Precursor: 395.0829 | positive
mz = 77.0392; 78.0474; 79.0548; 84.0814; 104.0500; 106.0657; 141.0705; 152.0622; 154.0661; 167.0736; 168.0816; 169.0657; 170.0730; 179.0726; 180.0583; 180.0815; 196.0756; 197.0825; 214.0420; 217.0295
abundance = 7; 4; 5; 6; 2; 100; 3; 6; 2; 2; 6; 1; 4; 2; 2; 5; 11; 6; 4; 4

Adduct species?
[M+H]+
Possible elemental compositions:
C18H19ClN2O4S (+0.6 ppm), C12H14F3N6O4P (-2.5 ppm), C13H20Cl2N6O2S (+2.7 ppm); 214 CHNOPSFCl formulas within 10 ppm
Candidate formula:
C18H19ClN2O4S
Fragment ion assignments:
168.0816 C12H10N+, 106.0657 C7H8N+, 77.0392 C6H5+
Proposed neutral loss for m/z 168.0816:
C6H10ClNO4S
Groups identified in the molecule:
lactam; phenol; aniline nitrogen; sulfonamide; benzene ring; aryl chloride
Give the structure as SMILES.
O=C1CCCCN1Cc1cccc(NS(=O)(=O)c2cccc(Cl)c2O)c1
Which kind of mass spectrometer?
Bruker timsTOF Pro 2
Collision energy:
60 eV
Collision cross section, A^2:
178.6
